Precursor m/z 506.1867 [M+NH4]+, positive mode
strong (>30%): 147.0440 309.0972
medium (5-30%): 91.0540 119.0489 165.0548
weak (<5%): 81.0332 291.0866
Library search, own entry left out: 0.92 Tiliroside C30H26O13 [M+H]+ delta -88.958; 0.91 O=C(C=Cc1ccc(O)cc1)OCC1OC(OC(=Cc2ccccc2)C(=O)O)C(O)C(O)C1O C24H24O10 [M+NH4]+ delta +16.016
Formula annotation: C21H28O13
Write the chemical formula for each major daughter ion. 309.0972 C15H17O7+; 147.0440 C9H7O2+; 119.0489 C8H7O+
Class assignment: Cinnamic acids and derivatives / Hydroxycinnamic acids and derivatives
What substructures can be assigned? ester; phenol; alcohol; glycoside; benzene ring
Predicted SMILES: O=C(C=Cc1ccc(O)cc1)OCC1OC(O)C(OC2OC(CO)C(O)C(O)C2O)C(O)C1O
Which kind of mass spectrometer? Orbitrap ID-X
Collision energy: NCE 15/20/60 merged
